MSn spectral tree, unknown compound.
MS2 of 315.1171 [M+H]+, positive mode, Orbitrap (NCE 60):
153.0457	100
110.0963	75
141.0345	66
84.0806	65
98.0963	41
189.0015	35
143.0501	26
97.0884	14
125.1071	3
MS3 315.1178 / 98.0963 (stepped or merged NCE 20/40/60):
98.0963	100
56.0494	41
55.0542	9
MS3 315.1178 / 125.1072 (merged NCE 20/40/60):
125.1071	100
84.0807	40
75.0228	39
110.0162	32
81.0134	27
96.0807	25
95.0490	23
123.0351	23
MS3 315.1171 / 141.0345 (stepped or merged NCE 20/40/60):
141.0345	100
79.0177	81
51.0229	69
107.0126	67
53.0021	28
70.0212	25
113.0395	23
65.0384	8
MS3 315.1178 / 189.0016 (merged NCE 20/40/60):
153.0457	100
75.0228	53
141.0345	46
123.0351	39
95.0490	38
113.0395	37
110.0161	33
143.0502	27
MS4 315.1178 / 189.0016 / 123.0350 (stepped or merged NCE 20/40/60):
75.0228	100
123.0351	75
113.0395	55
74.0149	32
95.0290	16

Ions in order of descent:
C14H20FN2O3S+, minus C8H8FNO3S gives C6H12N+
C14H20FN2O3S+, minus C7H7FO3S gives C7H13N2+
C14H20FN2O3S+, minus C7H14N2 gives C7H6FO3S+
Question: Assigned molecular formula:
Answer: C14H19FN2O3S
Question: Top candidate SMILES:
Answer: c1cc(OC)c(F)cc1S(=O)(=O)N1CC(N2CCCC2)C1
